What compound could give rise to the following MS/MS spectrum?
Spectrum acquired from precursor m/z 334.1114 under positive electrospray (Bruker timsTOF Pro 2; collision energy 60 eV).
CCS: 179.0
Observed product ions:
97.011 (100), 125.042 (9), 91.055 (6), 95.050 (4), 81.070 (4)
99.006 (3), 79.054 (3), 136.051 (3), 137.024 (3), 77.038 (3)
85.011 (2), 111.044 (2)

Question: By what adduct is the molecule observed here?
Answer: [M+H]+
Question: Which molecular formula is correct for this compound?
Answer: C17H19NO4S
Question: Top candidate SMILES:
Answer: CCC(NC(=O)c1cc(OC)c2c(c1)OCCO2)c1cccs1
Question: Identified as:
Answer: 8-methoxy-N-[1-(thiophen-2-yl)propyl]-2,3-dihydro-1,4-benzodioxine-6-carboxamide
